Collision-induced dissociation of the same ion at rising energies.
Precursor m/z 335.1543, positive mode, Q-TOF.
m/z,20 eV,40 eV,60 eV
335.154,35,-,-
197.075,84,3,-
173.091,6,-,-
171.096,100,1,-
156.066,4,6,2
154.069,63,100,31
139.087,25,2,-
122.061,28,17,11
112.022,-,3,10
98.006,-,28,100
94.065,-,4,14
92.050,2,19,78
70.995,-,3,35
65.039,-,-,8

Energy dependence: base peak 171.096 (C8H15N2S+) at low CE -> 98.006 (C4H4NS+) at high CE.
Which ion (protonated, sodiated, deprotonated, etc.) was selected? [M+H]+. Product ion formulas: 197.075 C9H13N2OS+; 171.096 C8H15N2S+; 154.069 C8H12NS+; 139.087 C7H11N2O+; 122.061 C7H8NO+; 98.006 C4H4NS+; 94.065 C6H8N+; 92.050 C6H6N+. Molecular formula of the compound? C16H22N4O2S. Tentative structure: COc1ncccc1CNC(=O)NCc1csc(C(C)(C)C)n1.
